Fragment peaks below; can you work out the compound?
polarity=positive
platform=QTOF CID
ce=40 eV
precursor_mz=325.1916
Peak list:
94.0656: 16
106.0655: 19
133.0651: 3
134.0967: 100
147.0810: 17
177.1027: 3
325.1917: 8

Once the [M+H]+ adduct is accounted for, M = 325.1916 - 1.0073 = 324.1843 Da.
27 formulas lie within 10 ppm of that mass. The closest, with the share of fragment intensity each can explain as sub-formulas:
C20H24N2O2 +1.7 ppm, 100%
C17H25FN2O3 -1.8 ppm, 100%
C15H25ClN6 +4.3 ppm, 100%
C13H21FN8O +6.4 ppm, 100%
C17H28N2O2S -8.7 ppm, 100%
While C20H24N2O2 and C15H25ClN6 explain an equal share of the peaks, the assignment goes to C20H24N2O2 (+1.7 ppm, RDBE 10).
Top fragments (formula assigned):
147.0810 C10H11O+, loss of C10H14N2O
134.0967 C9H12N+, loss of C11H13NO2
106.0655 C7H8N+, loss of C13H17NO2
94.0656 C6H8N+, loss of C14H17NO2
Cleaved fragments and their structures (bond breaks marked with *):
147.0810 *C1CCc2ccc(OC)cc21
134.0967 *C(C)(C)c1ccc(C)nc1
94.0656 *c1ccc(C)nc1
Matched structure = 6-methoxy-N-[2-(6-methylpyridin-3-yl)propan-2-yl]-2,3-dihydro-1H-indene-1-carboxamide, C20H24N2O2, COc1ccc2c(c1)C(C(=O)NC(C)(C)c1ccc(C)nc1)CC2
Spatial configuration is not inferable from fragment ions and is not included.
